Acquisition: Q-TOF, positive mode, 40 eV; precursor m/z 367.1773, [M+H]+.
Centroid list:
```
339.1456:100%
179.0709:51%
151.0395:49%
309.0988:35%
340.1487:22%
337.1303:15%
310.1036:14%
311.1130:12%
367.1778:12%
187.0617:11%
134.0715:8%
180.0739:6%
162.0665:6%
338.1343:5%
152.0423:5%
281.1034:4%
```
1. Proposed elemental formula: C20H22N4O3
2. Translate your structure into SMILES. CCOc1ccc(C(=O)Nc2ccc3nnc(C4CCC4)n3c2)cc1OC
